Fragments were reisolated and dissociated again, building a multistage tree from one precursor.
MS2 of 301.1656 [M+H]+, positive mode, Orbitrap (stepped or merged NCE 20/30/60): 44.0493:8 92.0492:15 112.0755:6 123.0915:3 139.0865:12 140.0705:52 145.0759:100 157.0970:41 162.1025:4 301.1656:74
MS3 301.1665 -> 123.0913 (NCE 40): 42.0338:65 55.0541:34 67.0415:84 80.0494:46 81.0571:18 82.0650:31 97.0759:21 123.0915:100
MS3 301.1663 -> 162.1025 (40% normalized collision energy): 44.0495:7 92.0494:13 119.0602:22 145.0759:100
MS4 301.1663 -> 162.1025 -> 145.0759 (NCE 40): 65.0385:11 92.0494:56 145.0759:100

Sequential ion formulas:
C16H21N4O2+ -(C9H10N2O2)-> C7H11N2+
C16H21N4O2+ -(C7H9NO2)-> C9H12N3+ -(H3N)-> C9H9N2+
{"formula": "C16H20N4O2", "smiles": "CC(NC(=O)C1CCN(C)C(=O)C1)c1nc2ccccc2[nH]1"}
